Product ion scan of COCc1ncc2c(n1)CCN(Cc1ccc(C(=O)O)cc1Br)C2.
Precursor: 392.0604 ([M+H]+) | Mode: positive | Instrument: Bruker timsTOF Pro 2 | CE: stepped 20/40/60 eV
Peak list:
30-100%: 119.061, 151.087, 184.960, 212.955, 392.061 | 5-30%: 92.050 | 0-5%: 78.047, 106.042, 134.037, 178.098, 363.034
Collision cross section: 188.4
